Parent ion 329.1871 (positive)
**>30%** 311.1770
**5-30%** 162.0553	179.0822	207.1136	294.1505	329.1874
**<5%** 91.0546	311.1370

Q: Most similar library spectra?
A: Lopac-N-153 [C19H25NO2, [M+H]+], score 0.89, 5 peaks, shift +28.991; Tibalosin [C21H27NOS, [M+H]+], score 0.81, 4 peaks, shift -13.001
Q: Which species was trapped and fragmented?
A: [M+H]+
Q: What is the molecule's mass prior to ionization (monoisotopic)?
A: 328.1787
Q: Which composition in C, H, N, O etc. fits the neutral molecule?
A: C19H24N2O3
Q: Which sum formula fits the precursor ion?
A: C19H25N2O3+
Q: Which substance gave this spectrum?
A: labetalol
Q: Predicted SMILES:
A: CC(CCc1ccccc1)NCC(O)c1ccc(O)c(C(N)=O)c1
Q: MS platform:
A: Orbitrap ID-X
Q: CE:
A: NCE 15
